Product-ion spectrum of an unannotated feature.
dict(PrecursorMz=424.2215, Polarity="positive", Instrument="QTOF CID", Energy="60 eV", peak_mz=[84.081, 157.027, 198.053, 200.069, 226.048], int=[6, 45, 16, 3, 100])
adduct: [M+H]+
formula: C22H28F3N3O2
smiles: CCC(CC)C(=O)N1CCC(NC(=O)c2cc3cc(C(F)(F)F)ccc3n2C)CC1
name: N-[1-(2-ethylbutanoyl)piperidin-4-yl]-1-methyl-5-(trifluoromethyl)-1H-indole-2-carboxamide
